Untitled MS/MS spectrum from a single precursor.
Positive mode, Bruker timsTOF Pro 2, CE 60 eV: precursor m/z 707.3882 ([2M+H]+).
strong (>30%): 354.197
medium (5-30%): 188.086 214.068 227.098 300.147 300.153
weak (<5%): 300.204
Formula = C21H24FN3O
Smiles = O=C(c1cc(C2CC2)nc2ccc(F)cc12)N1CCN(CC2CC2)CC1
Name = 2-cyclopropyl-4-[4-(cyclopropylmethyl)piperazine-1-carbonyl]-6-fluoroquinoline
